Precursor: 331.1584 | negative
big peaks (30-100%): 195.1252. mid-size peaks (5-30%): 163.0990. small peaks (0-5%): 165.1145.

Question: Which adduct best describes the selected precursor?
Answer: [M-H]-
Question: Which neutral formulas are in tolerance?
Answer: C12H24F4N4S (-0.3 ppm), C17H21FN4O2 (+2.5 ppm), C10H18F2N10O (+7.1 ppm); 42 CHNOPSFCl formulas within 10 ppm
Question: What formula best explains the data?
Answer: C17H21FN4O2
Question: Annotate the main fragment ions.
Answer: 195.1252 C9H15N4O-; 165.1145 C8H13N4-; 163.0990 C8H11N4-
Question: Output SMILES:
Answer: COCc1n[nH]c(C2CCCCN2C(=O)Cc2ccccc2F)n1
Question: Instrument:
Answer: Bruker timsTOF Pro 2
Question: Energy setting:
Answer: 40 eV
Question: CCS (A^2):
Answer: 180.8
